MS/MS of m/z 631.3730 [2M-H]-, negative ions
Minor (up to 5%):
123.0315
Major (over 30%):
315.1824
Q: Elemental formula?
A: C17H24N4O2
Q: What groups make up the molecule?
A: amide, benzene ring
Q: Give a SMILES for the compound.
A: CC(C)COc1ccc(C(C)(C)C(=O)NCc2nnc[nH]2)cc1
Q: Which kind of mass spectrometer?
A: Bruker timsTOF Pro 2
Q: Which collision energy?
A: 40 eV
Q: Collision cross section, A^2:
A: 246.1
